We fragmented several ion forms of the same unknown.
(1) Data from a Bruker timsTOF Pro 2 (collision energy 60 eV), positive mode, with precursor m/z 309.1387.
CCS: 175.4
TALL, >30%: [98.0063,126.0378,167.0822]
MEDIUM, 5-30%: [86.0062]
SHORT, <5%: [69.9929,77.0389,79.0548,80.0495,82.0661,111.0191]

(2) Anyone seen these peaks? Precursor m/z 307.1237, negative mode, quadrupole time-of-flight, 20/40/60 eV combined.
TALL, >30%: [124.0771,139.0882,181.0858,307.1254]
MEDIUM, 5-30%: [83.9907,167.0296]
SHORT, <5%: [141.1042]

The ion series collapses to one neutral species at 308.1314 from 309.1387 as [M+H]+, 308.1310 from 307.1237 as [M-H]-.
{"formula": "C14H20N4O2S", "fragments": "from the [M-H]- precursor, 181.0858 C8H11N3O2-, 167.0296 C7H7N2OS-, 139.0882 C7H11N2O-, 124.0771 C7H10NO-, 83.9907 C3H2NS-", "smiles": "CCC(NC(=O)Nc1cc(C(C)(C)C)on1)c1nccs1"}
